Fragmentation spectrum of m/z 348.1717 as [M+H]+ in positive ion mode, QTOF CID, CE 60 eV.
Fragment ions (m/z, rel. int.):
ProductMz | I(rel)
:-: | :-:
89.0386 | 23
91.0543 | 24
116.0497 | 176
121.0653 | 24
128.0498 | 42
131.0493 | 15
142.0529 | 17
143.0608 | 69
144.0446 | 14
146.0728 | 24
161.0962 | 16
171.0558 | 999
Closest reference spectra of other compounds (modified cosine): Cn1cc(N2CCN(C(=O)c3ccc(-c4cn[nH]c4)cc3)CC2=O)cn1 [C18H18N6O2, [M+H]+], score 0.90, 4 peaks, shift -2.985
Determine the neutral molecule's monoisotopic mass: 347.1634
Write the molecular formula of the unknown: C21H21N3O2
Which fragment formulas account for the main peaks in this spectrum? 171.0558 C10H7N2O+; 143.0608 C9H7N2+; 116.0497 C8H6N+
Which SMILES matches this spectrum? COc1ccc(C2CCCN2C(=O)Nc2cccc3cnccc23)cc1
